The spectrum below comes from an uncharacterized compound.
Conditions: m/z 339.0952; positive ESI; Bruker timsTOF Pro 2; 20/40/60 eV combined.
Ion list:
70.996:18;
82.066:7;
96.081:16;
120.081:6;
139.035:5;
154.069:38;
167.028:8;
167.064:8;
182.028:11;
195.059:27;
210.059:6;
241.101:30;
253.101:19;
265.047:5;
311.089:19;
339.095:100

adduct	[M+H]+
precursor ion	C14H19N4O2S2+
fragments	241.101 C11H17N2O2S+, 195.059 C9H11N2OS+, 154.069 C8H12NS+
formula	C14H18N4O2S2
rdbe	8
smiles	CCOC(=O)c1csc(C2CCN(Cc3csnn3)CC2)n1
